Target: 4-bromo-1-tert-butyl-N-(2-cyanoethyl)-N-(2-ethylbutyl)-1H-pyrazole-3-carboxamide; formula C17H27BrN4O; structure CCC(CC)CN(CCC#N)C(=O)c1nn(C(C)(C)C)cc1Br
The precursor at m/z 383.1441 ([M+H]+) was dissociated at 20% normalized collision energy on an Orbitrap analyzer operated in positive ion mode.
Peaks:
BEGIN PEAKS
57.070(71) C4H9+
85.101(23) C6H13+
114.128(24) C7H16N+
155.154(281) C9H19N2+
172.935(88) C4H2BrN2O+
189.961(27)
228.998(59) C8H10BrN2O+
238.054(70)
242.988(381) C7H8BrN4O+
327.082(1000) C13H20BrN4O+
383.145(68) C17H28BrN4O+
END PEAKS
